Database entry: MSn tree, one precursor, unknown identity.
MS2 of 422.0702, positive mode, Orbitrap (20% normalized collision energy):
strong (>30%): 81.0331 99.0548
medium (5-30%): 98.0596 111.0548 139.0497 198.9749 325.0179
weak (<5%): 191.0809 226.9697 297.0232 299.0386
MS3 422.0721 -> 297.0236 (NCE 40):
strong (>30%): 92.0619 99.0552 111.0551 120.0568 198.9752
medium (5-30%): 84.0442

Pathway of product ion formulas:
C18H21BrN3O4+ -(C6H7NO2)-> C12H14BrN2O2+
Question: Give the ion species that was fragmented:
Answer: [M+H]+
Question: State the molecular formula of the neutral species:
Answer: C18H20BrN3O4
Question: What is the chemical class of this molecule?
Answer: Phenol ethers
Question: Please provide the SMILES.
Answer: CC(CC(=O)NCc1ccco1)=NNC(=O)COc1ccc(C)cc1Br
